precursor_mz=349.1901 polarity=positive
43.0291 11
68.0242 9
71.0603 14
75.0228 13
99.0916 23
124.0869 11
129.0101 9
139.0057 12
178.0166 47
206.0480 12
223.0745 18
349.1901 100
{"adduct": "[M+H]+", "formula": "C17H25ClN6", "fragments": "75.0228 C6H3+", "groups": "aniline nitrogen, benzene ring, aryl chloride", "smiles": "CCN(CC)c1nc(Nc2ccc(Cl)cc2)nc(N(CC)CC)n1", "name": "N6-(4-chlorophenyl)-N2,N2,N4,N4-tetraethyl-1,3,5-triazine-2,4,6-triamine", "instrument": "Orbitrap ID-X, MSn scans merged into one pseudo-MS2", "collision_energy": "merged NCE 20/40/60"}
